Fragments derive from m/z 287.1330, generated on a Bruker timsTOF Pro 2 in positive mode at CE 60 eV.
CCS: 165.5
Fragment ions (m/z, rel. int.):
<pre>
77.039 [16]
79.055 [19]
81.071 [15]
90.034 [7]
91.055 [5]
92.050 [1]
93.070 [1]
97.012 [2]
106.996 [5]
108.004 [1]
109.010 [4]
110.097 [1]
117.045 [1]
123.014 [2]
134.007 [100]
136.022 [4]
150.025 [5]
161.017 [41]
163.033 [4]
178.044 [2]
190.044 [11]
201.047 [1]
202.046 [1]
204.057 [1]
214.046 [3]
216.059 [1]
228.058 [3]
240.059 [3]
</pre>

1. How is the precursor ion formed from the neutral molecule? [M+H]+
2. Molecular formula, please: C15H18N4S
3. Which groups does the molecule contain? primary amine; pyrrolidine; thiophene
4. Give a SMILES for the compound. NC1CCC2CN(c3cncc(-c4cccs4)n3)CC12
